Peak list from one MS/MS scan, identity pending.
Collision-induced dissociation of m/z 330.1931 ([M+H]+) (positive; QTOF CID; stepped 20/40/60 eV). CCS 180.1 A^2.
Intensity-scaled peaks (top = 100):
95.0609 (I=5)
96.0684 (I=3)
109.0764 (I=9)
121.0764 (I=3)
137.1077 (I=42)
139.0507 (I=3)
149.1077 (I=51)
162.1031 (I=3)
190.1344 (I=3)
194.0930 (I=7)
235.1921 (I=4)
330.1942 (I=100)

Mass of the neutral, [M+H]+ basis: 330.1931 - 1.0073 = 329.1858 Da
Entry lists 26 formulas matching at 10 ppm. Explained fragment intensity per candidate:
C14H24FN5O3 -1.5 ppm, 100%
C17H23N5O2 +2.0 ppm, 100%
C14H27N5O2S -8.3 ppm, 100%
Rather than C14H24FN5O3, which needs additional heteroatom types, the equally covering C17H23N5O2 is selected (+2.0 ppm, RDBE 9).
Peak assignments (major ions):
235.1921 C13H23N4+, loss of C4HNO2
194.0930 C9H12N3O2+, loss of C8H12N2
149.1077 C9H13N2+, loss of C8H11N3O2
137.1077 C8H13N2+, loss of C9H11N3O2
109.0764 C6H9N2+, loss of C11H15N3O2
96.0684 C5H8N2+, loss of C12H16N3O2
95.0609 C5H7N2+, loss of C12H17N3O2
Substructure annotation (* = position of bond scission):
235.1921 *N1CCN(Cc2c(C)nc3n2CCCC3)CC1
194.0930 *CN1CCN(C(=O)c2ccon2)CC1
149.1077 *Cc1c(C)nc2n1CCCC2
137.1077 *c1c(C)nc2n1CCCC2
The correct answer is 1-({2-methyl-5H,6H,7H,8H-imidazo[1,2-a]pyridin-3-yl}methyl)-4-(1,2-oxazole-3-carbonyl)piperazine, C17H23N5O2, SMILES Cc1nc2n(c1CN1CCN(C(=O)c3ccon3)CC1)CCCC2.
